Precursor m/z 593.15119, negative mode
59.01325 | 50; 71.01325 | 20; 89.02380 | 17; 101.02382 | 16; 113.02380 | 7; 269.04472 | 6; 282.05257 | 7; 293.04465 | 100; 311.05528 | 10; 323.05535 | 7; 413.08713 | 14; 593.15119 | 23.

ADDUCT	[M-H]-
NEUTRAL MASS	594.1585
FORMULA	C27H30O15
PRECURSOR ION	C27H29O15-
FRAGMENTS	413.08713 C21H17O9-, 311.05528 C17H11O6-, 293.04465 C17H9O5-, 113.02380 C5H5O3-, 101.02382 C4H5O3-, 89.02380 C3H5O3-, 71.01325 C3H3O2-, 59.01325 C2H3O2-
CLASS	Phenylpropanoids and polyketides / Flavonoids
NAME	Meloside A
SMILES	O=c1cc(-c2ccc(O)cc2)oc2cc(O)c(C3OC(CO)C(O)C(O)C3OC3OC(CO)C(O)C(O)C3O)c(O)c12
REPORTED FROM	Cucumis sativus, Cucumis melo
INSTRUMENT	Orbitrap ID-X
COLLISION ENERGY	stepped or merged NCE 20/45/60
